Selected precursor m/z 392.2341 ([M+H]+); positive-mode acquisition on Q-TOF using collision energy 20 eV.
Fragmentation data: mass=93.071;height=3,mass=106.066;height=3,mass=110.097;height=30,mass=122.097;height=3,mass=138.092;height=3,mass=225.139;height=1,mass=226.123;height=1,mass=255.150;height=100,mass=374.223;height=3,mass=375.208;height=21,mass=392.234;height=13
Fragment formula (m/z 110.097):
C7H12N+
So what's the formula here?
C24H29N3O2
Molecular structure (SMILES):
C1CC2(C1)CC(N)(C(=O)Nc1ccc(CC(=O)N(CC)c3ccccc3)cc1)C2
